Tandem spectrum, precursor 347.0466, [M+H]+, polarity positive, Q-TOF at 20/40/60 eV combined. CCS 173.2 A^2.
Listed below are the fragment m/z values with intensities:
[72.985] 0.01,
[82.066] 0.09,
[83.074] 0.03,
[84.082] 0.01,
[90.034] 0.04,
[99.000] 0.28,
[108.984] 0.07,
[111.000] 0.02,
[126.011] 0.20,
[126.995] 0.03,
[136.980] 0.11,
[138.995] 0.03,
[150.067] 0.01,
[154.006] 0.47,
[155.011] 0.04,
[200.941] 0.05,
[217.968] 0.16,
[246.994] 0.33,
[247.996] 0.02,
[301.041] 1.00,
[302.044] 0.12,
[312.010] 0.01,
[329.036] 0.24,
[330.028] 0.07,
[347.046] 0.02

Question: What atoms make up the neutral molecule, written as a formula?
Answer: C13H15ClN2O5S
Question: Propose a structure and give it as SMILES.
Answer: NC(=O)c1cc(Cl)cc(S(=O)(=O)N2CCC(C(=O)O)CC2)c1
Question: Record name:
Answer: 1-(3-carbamoyl-5-chlorobenzenesulfonyl)piperidine-4-carboxylic acid
